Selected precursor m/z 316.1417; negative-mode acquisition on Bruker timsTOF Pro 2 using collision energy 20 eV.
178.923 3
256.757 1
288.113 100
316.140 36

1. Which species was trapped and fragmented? [M-H]-
2. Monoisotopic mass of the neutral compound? 317.1488
3. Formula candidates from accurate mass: C15H19N5O3 (+0.6 ppm), C11H23F3N3O2P (+3.1 ppm), C10H19F4N5O2 (+4.7 ppm), C14H24ClN3O3 (-5.2 ppm); 31 CHNOPSFCl formulas within 10 ppm
4. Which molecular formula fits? C15H19N5O3
5. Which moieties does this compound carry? amide; lactam; furan
6. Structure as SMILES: CCn1cnnc1CNC(=O)C1CC(=O)N(Cc2ccco2)C1
7. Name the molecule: N-[(4-ethyl-4H-1,2,4-triazol-3-yl)methyl]-1-[(furan-2-yl)methyl]-5-oxopyrrolidine-3-carboxamide
